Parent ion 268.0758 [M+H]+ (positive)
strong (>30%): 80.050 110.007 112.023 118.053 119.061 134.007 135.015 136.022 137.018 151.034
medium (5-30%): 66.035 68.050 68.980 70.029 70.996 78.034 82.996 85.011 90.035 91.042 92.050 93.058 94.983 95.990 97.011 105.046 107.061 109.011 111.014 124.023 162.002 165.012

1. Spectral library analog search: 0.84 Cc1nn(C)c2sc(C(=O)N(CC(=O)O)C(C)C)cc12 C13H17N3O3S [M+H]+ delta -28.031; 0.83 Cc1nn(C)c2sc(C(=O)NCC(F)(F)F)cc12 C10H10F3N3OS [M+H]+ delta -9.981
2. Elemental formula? C11H13N3O3S
3. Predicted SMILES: Cc1nn(C)c2sc(C(=O)NC(C)C(=O)O)cc12
4. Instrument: Bruker timsTOF Pro 2
5. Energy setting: 60 eV
6. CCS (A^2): 163.9
